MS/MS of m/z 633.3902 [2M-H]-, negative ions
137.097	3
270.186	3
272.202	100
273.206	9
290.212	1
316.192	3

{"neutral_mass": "317.1991", "formula": "C19H27NO3", "smiles": "Cc1ccccc1C(C(=O)O)N1CCC(O)C(C2CCCC2)C1", "instrument": "Bruker timsTOF Pro 2", "collision_energy": "40 eV", "ccs": "254.0"}
